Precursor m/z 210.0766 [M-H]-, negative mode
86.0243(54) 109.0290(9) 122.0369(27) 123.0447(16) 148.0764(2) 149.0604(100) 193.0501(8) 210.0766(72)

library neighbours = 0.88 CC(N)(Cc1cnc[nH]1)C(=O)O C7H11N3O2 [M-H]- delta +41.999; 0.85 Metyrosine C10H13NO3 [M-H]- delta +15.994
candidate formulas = C5H14ClN5O2 (+1.3 ppm), C8H15F2NOS (-1.7 ppm), C10H13NO4 (-2.8 ppm), C11H14FNS (+3.7 ppm)
formula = C10H13NO4
fragments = 193.0501 C10H9O4-; 149.0604 C9H9O2-; 123.0447 C7H7O2-; 122.0369 C7H6O2-; 109.0290 C6H5O2-; 86.0243 C3H4NO2-
class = Phenylpropanoic acids
groups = carboxylic acid, phenol, primary amine, benzene ring
name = methyldopa
smiles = CC(N)(Cc1ccc(O)c(O)c1)C(=O)O
instrument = Orbitrap ID-X
collision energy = NCE 20%
